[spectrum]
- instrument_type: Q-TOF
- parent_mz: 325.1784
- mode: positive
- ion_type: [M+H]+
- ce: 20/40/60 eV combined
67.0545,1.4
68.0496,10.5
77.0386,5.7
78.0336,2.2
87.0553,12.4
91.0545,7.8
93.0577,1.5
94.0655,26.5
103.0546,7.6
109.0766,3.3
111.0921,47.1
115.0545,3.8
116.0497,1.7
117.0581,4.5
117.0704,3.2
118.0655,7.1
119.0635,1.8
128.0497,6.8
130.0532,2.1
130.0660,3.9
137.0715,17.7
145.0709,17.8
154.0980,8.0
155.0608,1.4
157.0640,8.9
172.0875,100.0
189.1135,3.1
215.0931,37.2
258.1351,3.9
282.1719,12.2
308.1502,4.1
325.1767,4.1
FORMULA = C17H20N6O
SMILES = CC(NC(=O)NCCn1cccc1)c1cccc(-n2cncn2)c1
